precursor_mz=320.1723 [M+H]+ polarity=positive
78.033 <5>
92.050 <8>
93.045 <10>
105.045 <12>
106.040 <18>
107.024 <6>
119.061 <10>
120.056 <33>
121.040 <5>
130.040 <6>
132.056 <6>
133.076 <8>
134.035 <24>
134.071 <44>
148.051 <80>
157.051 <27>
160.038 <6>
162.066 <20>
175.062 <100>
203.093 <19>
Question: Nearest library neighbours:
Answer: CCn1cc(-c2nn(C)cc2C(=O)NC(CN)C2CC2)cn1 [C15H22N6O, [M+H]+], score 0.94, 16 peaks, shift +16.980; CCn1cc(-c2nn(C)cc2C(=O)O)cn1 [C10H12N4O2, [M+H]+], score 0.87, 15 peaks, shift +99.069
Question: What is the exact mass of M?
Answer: 319.1644
Question: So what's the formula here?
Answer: C15H21N5O3
Question: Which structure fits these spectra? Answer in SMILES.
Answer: CCCN(CC(=O)O)C(=O)c1cn(C)nc1-c1cnn(CC)c1
Question: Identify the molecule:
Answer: 2-(1-{1'-ethyl-1-methyl-1H,1'H-[3,4'-bipyrazol]-4-yl}-N-propylformamido)acetic acid
Question: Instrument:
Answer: Bruker timsTOF Pro 2
Question: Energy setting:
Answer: 60 eV
Question: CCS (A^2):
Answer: 177.2
